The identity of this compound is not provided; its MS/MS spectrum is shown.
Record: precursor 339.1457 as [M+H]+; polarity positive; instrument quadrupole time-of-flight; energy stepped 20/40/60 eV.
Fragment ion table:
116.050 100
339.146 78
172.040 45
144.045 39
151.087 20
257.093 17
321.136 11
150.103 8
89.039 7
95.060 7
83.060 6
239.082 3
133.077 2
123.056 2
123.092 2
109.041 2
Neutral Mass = 338.1379
Precursor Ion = C18H19N4O3+
Fragments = 321.136 C18H17N4O2+, 257.093 C14H13N2O3+, 172.040 C10H6NO2+, 151.087 C8H11N2O+, 150.103 C8H12N3+, 144.045 C9H6NO+, 116.050 C8H6N+, 95.060 C5H7N2+
Neutral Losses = H2O (water) to 321.136
Formula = C18H18N4O3
Rdbe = 12
Groups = amide, benzene ring, pyridine, pyrazole
Name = 2-hydroxy-N-[(2S,3S)-2-(1-methyl-1H-pyrazol-5-yl)oxolan-3-yl]quinoline-4-carboxamide
Smiles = Cn1nccc1C1OCCC1NC(=O)c1cc(O)nc2ccccc12
